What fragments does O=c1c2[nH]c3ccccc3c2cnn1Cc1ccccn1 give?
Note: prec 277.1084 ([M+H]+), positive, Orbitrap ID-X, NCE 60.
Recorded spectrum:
abundant (> 30 %): 65.038, 92.049 [C6H6N+], 107.060, 110.060, 116.049, 143.060, 171.055. less abundant (5–30 %): 80.049 [C5H6N+], 93.057 [C6H7N+], 134.060, 142.052, 232.088.
